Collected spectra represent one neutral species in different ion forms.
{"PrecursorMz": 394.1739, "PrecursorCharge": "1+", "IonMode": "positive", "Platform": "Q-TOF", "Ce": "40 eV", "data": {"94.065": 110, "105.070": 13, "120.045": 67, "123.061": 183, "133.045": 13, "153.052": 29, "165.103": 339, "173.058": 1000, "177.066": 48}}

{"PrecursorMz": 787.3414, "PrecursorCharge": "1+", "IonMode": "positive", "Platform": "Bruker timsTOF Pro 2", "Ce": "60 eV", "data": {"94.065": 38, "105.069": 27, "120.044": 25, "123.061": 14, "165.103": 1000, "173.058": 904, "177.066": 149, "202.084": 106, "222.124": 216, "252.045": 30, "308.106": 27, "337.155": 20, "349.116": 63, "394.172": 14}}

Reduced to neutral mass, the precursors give 393.1666 from 394.1739 as [M+H]+; 393.1671 from 787.3414 as [2M+H]+.
Formula: C20H22F3N3O2
Fragments: from the [2M+H]+ precursor, 349.116 C18H16F3N2O2+, 222.124 C11H16N3O2+, 202.084 C10H11F3N+, 177.066 C9H9N2O2+, 165.103 C9H13N2O+
Smiles: CCNC(=O)c1cccc(NC(=O)CNC(c2ccc(C)cc2)C(F)(F)F)c1
